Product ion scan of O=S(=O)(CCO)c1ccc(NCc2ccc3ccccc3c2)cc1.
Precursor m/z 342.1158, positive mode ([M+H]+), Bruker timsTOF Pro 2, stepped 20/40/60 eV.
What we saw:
mass/charge	norm. int.	assignment
141.0700	100	C11H9+
214.0522	12	C9H12NO3S+
215.0849	9	C17H11+
217.0836	8
217.0938	12
232.1112	37	C17H14N+
233.1185	26
233.1235	47
Collision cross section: 187.3
